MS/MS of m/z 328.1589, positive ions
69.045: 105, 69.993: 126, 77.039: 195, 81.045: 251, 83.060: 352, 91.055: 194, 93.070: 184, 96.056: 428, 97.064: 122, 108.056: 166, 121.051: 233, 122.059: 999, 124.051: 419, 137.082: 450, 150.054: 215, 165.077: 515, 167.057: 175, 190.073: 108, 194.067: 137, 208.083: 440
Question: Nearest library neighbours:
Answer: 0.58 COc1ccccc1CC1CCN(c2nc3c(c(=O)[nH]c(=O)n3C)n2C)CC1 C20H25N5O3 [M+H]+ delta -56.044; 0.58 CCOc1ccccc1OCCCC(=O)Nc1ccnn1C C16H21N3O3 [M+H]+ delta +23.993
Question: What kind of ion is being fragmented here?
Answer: [M+H]+
Question: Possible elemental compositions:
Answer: C16H23ClFN3O (+0.8 ppm), C14H19F2N5O2 (+2.9 ppm), C9H17F4N9 (-8.2 ppm); 34 CHNOPSFCl formulas within 10 ppm
Question: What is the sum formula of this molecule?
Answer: C14H19F2N5O2
Question: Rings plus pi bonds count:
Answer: 7
Question: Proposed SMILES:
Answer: Cn1c(NCC2CCCCC2(F)F)nc2c1c(=O)[nH]c(=O)n2C
Question: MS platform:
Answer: Bruker timsTOF Pro 2
Question: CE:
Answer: 60 eV
Question: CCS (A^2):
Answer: 174.5
